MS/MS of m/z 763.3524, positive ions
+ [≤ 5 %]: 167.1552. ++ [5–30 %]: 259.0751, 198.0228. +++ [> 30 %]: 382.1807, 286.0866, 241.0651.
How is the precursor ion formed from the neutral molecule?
[2M+H]+
MolecularFormula:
C18H27N3O4S
Which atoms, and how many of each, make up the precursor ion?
C36H55N6O8S2+
Structural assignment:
CC(=O)Nc1ccc(S(=O)(=O)N(C)CC(=O)NC2CCCCCC2)cc1
Instrument:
Bruker timsTOF Pro 2
Energy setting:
40 eV
CCS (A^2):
275.8
